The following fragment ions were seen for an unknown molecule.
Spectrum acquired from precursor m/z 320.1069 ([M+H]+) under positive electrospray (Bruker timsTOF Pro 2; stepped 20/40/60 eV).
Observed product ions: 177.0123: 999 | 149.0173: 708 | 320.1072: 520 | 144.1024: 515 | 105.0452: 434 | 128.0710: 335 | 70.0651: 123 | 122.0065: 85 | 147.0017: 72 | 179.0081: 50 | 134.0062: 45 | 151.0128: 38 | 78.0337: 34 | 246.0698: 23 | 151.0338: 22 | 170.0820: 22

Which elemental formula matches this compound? C15H17N3O3S
Name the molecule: methyl 2-(1-{3-aminothieno[2,3-b]pyridine-2-carbonyl}pyrrolidin-2-yl)acetate
SMILES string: COC(=O)CC1CCCN1C(=O)c1sc2ncccc2c1N
